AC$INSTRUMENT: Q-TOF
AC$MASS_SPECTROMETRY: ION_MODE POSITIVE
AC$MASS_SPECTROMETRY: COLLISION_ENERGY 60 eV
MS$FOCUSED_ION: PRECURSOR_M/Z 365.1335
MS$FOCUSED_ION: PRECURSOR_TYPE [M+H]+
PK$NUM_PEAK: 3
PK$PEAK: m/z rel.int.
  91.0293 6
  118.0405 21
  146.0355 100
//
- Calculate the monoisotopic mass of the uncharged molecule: 364.1259
- Which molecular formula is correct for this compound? C16H15F3N6O
- Moieties: amide, piperidine, pyrazole, pyrimidine, trifluoromethyl
- Structural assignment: O=C(c1cnn2cccnc12)N1CCCC(c2cc(C(F)(F)F)[nH]n2)C1
